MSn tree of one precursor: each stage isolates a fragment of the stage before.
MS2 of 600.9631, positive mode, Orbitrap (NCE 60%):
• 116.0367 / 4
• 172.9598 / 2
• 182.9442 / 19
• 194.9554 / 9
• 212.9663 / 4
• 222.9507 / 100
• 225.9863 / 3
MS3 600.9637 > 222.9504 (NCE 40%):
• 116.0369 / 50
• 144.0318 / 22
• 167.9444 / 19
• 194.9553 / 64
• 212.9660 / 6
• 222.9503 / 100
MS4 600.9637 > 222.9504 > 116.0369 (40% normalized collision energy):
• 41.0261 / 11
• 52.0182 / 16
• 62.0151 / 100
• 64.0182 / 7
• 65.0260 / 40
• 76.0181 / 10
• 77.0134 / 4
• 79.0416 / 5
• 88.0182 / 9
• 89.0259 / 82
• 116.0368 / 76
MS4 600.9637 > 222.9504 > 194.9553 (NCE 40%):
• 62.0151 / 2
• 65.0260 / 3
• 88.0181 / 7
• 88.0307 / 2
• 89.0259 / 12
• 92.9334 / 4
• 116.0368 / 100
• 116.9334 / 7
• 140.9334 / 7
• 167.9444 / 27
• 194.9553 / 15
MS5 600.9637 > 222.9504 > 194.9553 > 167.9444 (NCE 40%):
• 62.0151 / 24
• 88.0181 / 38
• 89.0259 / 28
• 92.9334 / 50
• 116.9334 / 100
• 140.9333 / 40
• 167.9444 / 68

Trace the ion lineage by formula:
C25H20Br2ClN4O2+ -(C17H16BrClN2O)-> C8H4BrN2O+ -(CBrO)-> C7H4N2+
C25H20Br2ClN4O2+ -(C17H16BrClN2O)-> C8H4BrN2O+ -(CO)-> C7H4BrN2+ -(CHN)-> C6H3BrN+
adduct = [M+H]+
formula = C25H19Br2ClN4O2
name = eIF4A3-IN-2
smiles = O=C(c1cnn2cc(Br)ccc12)N1CCN(C(=O)c2ccc(Br)cc2)C(c2ccc(Cl)cc2)C1
